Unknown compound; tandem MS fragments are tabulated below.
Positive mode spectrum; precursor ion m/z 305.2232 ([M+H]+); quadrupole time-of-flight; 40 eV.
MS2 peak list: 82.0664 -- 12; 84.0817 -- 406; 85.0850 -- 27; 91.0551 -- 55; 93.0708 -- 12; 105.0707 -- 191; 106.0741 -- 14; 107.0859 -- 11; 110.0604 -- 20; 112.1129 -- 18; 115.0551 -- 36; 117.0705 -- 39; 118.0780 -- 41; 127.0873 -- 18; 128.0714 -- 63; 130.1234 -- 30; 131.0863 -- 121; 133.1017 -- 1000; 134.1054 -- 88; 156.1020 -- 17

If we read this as [M+H]+, the neutral should be 305.2232 - 1.0073 = 304.2159 Da.
9 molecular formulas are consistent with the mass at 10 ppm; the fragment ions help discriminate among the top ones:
C15H29FN2O3 -1.0 ppm, 30%
C18H28N2O2 +2.8 ppm, 99%
C11H25FN8O +7.8 ppm, 26%
C15H32N2O2S -8.3 ppm, 30%
Of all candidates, C18H28N2O2 explains the product ions best (+2.8 ppm, RDBE 6).
Main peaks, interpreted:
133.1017 C10H13+, loss of C8H16N2O2
131.0863 C10H11+, loss of C8H18N2O2
128.0714 C6H10NO2+, loss of C12H19N
118.0780 C9H10+, loss of C9H19N2O2
117.0705 C9H9+, loss of C9H20N2O2
115.0551 C9H7+, loss of C9H22N2O2
105.0707 C8H9+, loss of C10H20N2O2
91.0551 C7H7+, loss of C11H22N2O2; benzyl/tropylium
84.0817 C5H10N+, loss of C13H19NO2; tetrahydropyridinium (piperidine type)
Rough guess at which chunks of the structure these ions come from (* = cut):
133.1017 *C(C)c1cc(C)cc(C)c1
131.0863 *C(C)c1cc(C)cc(C)c1
128.0714 *OC1CCN(C(*)=O)CC1
105.0707 *c1cc(C)cc(C)c1
The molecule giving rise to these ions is CCOC1CCN(C(=O)NC(C)c2cc(C)cc(C)c2)CC1 (C18H28N2O2).
